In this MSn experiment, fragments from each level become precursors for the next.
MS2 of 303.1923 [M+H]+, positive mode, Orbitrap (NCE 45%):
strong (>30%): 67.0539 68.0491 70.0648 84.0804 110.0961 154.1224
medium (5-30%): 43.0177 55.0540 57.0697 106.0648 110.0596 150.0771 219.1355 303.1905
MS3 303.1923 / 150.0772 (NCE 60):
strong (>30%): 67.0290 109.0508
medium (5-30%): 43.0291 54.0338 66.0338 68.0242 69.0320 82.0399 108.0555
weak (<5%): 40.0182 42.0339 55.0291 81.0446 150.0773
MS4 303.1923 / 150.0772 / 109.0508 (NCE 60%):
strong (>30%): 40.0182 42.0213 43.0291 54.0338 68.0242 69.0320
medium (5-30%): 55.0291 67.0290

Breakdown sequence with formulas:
C15H23N6O+, minus C9H15NO gives C6H8N5+, minus C2H3N gives C4H5N4+
formula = C15H22N6O
smiles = Cc1cc(NC2CCN(C3CCOCC3)C2)n2ncnc2n1
name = N-{5-methyl-[1,2,4]triazolo[1,5-a]pyrimidin-7-yl}-1-(oxan-4-yl)pyrrolidin-3-amine
